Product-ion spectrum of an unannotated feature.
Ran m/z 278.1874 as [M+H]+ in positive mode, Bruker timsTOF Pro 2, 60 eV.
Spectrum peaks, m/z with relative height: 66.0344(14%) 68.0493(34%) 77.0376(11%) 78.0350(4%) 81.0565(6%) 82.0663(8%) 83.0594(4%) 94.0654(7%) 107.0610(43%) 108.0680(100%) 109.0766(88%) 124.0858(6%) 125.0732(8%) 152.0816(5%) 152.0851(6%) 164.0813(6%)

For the [M+H]+ case the neutral comes to 278.1874 - 1.0073 = 277.1801 Da.
9 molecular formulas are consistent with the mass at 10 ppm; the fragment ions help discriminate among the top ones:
C8H23N9S +1.5 ppm, 78%
C15H23N3O2 +4.0 ppm, 94%
C10H21F2N7 -9.1 ppm, 76%
C8H20FN9O +9.5 ppm, 83%
In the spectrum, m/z 152.0851 is attributed to C9H12O2+ from C15H23N3O2, which C8H20FN9O cannot reproduce.
Top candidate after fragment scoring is C15H23N3O2 at +4.0 ppm with RDBE 6.
Explaining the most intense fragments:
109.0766 C6H9N2+, loss of C9H15NO2
108.0680 C6H8N2+, loss of C9H16NO2
107.0610 C6H7N2+, loss of C9H17NO2
68.0493 C4H6N+, loss of C11H18N2O2
66.0344 C4H4N+, loss of C11H20N2O2
Interpreted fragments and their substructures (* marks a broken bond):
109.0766 *c1cc(C)nc(C)n1
108.0680 *c1cc(C)nc(C)n1
107.0610 *c1cc(C)nc(C)n1
Record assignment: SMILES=Cc1cc(C(=O)NCC2CCOC2C(C)C)nc(C)n1; formula=C15H23N3O2
